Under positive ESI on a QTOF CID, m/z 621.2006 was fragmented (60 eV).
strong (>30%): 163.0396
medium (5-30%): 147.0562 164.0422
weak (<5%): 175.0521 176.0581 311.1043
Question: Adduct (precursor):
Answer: [2M+H]+
Question: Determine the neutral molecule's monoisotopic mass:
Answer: 310.0954
Question: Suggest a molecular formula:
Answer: C17H14N2O4
Question: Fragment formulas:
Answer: 311.1043 C17H15N2O4+, 163.0396 C9H7O3+, 147.0562 C8H7N2O+
Question: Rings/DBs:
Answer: 12
Question: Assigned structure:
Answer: O=C1CN(C(=O)c2cccc3c2OCCO3)c2ccccc2N1
